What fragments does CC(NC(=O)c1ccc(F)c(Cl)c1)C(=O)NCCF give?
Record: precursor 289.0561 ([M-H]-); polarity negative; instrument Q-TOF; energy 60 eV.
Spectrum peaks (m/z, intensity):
{"mass": [75.023, 95.030, 97.040, 100.018, 111.021, 113.027, 120.022, 120.026, 126.033, 128.989, 128.993, 142.030, 144.046, 162.035, 166.992, 167.002, 167.064, 170.025, 182.989, 187.032],
 "h": [35, 8, 6, 12, 6, 8, 6, 10, 10, 8, 12, 21, 100, 17, 8, 8, 12, 11, 18, 37],
 "assignment": ["C6H3-", "C6H4F-", "C4H5N2O-", "", "C4H3N2O2-", "", "", "", "", "C6H3ClF-", "", "C9H4NO-", "C9H6NO-", "", "", "", "", "C10H4NO2-", "C8H3ClFNO-", ""]}
CCS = 162.8
